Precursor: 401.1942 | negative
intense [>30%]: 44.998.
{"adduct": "[M+HCOO]-", "neutral_mass": "356.1961", "candidate_formulas": "C18H24N6O2 (-0.2 ppm), C18H32N2OS2 (+1.1 ppm), C16H34FO3PS (+2.7 ppm), C23H29FS (-3.9 ppm); 23 CHNOPSFCl formulas within 5 ppm", "formula": "C18H24N6O2", "precursor_ion": "C19H25N6O4-", "groups": "amide; benzene ring; piperidine", "smiles": "CN(C)C(=O)c1ccc(C(=O)N2CCC(c3nc(N)n(C)n3)CC2)cc1", "instrument": "Orbitrap ID-X", "collision_energy": "60% (normalized)"}
